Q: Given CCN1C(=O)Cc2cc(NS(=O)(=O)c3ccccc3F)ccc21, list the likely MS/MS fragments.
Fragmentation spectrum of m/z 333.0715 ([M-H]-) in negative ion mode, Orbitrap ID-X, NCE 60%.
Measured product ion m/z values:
MZ	I	Annotation
95.0296	640	C6H4F-
146.0477	74	C8H6N2O-
158.9913	999
174.0786	71	C10H10N2O-
175.0871	53	C10H11N2O-
219.0551	47
220.0632	328
221.0710	73
240.0692	139
284.0252	83	C14H8N2O3S-
304.0309	100	C14H9FN2O3S-
